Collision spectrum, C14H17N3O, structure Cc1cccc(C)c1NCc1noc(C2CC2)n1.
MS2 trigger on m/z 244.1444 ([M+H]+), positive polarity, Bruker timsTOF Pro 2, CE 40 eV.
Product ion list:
134.0967 100
105.0702 56
160.0883 21
161.0950 13
132.0811 12
121.0888 10
159.0925 10
147.0928 9
79.0544 9
103.0546 8
77.0386 8
144.0694 6
117.0577 6
143.0605 4
120.0813 3
91.0548 3
119.0734 2
174.1028 2
